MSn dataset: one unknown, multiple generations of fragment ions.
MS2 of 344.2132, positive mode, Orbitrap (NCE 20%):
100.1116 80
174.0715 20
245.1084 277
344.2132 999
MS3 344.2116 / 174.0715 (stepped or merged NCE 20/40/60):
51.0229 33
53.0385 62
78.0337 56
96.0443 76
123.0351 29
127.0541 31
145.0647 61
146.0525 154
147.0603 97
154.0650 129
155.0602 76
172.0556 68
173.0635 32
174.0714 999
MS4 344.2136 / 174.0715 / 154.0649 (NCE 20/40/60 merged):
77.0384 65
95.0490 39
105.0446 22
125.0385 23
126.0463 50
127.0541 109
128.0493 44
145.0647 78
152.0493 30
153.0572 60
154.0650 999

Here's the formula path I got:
C20H27FN3O+, minus C9H18N2O gives C11H9FN+, minus FH gives C11H8N+
What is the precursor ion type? [M+H]+. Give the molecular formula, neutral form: C20H26FN3O. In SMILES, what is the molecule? CC1CCCCN1CCNC(=O)Cc1cccn1-c1ccc(F)cc1. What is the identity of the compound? 2-[1-(4-FLUOROPHENYL)-1H-PYRROL-2-YL]-N-[2-(2-METHYLPIPERIDIN-1-YL)ETHYL]ACETAMIDE.
